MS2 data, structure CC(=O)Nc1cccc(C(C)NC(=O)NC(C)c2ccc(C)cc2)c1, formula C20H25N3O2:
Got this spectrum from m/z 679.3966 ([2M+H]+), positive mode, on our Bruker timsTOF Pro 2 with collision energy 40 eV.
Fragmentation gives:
119.0863   28 (C9H11+) / 162.0919   100 (C10H12NO+) / 205.0976   56 (C11H13N2O2+) / 222.1243   40 (C11H16N3O2+)
Ion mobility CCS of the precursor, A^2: 259.0
